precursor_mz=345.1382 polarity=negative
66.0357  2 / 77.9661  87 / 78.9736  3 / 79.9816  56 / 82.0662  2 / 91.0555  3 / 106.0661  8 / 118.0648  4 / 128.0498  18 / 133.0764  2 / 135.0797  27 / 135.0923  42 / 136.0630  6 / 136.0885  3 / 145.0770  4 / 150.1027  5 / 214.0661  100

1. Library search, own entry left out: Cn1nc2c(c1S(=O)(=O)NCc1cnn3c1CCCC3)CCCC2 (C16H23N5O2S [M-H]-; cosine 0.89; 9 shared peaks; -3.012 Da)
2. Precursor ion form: [M-H]-
3. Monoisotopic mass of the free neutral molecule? 346.1463
4. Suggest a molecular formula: C17H22N4O2S
5. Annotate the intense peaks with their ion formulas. 135.0923 C8H11N2-, 118.0648 C8H8N-, 106.0661 C7H8N-, 79.9816 H2NO2S-, 77.9661 NO2S-
6. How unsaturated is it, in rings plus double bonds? 9
7. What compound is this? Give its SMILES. Cn1nc2c(c1S(=O)(=O)NC1Cc3ccccc3C1N)CCCC2
8. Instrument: Bruker timsTOF Pro 2
9. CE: 60 eV
10. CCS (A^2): 180.9
